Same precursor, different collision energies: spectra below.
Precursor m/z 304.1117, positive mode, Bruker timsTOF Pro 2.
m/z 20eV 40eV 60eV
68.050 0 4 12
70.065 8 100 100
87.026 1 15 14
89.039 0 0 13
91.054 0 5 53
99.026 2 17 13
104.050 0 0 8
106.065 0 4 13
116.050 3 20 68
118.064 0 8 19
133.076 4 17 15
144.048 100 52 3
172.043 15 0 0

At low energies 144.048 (C6H10NOS+) dominates the spectrum; 70.065 (C4H8N+) does so at high energies.
adduct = [M+H]+
formula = C15H17N3O2S
smiles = C=CCNC(=O)CSCc1nc(-c2ccccc2C)no1
